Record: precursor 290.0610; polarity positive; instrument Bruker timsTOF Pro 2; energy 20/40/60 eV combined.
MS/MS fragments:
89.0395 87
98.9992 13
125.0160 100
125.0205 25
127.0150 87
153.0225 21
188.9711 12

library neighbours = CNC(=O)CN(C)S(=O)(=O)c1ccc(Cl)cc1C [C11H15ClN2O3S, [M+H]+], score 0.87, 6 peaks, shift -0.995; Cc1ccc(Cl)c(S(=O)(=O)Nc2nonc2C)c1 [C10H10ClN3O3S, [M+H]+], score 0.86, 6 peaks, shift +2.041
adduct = [M+H]+
formula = C12H16ClNO3S
precursor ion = C12H17ClNO3S+
fragments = 125.0160 C7H6Cl+, 89.0395 C7H5+
diagnostic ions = 125.0160 = chlorobenzyl
rdbe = 5
smiles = Cc1ccc(Cl)c(S(=O)(=O)NC2CC(CO)C2)c1
